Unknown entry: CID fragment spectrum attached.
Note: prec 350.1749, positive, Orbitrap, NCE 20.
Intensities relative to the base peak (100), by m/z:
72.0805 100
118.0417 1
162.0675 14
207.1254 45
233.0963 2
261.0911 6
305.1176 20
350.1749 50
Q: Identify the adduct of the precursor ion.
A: [M+H]+
Q: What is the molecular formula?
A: C22H23NO3
Q: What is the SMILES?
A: c1ccc2ccccc2c1OCc1ccc(C(=O)OCCN(C)C)cc1
